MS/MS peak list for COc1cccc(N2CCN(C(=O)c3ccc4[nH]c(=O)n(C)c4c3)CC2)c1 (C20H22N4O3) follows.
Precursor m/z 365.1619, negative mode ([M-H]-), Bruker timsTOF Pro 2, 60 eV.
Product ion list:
intense | 146.0487	228.0774
moderate | 213.0546	349.1316	202.0623	216.0787	214.0628	160.0640	132.0327
faint | 173.0720	257.1041	321.1349
